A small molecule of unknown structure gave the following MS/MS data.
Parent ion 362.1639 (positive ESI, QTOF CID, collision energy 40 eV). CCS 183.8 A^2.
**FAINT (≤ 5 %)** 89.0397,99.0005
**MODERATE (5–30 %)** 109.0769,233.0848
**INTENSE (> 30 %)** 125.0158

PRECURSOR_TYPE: [M+H]+
Identify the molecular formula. C19H24ClN3O2
Enter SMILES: c1(C)nn(Cc2ccccc2Cl)c(C)c1CN(C)C(=O)C1CCCO1
